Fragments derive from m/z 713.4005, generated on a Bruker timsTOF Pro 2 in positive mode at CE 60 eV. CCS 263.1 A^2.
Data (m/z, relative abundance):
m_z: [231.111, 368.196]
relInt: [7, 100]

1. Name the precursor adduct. [2M+Na]+
2. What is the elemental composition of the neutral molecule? C19H27N3O3
3. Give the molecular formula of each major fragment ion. 231.111 C11H16N2NaO2+
4. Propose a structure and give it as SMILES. Cc1cc(C(=O)N2CCN(C(=O)NC3CC3C3CCC3)CC2)c(C)o1
5. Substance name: rac-N-[(1R,2S)-2-cyclobutylcyclopropyl]-4-(2,5-dimethylfuran-3-carbonyl)piperazine-1-carboxamide
